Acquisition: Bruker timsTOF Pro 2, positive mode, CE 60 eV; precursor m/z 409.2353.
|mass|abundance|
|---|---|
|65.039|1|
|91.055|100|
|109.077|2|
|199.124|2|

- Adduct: [M+H]+
- Provide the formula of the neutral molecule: C22H28N6O2
- State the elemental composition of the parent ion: C22H29N6O2+
- Which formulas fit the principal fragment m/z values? 91.055 C7H7+
- Functional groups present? urea; benzene ring; piperidine; pyrazole
- Predicted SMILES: Cc1noc(C2CCCN(C(=O)NCc3c(C)nn(Cc4ccccc4)c3C)C2)n1
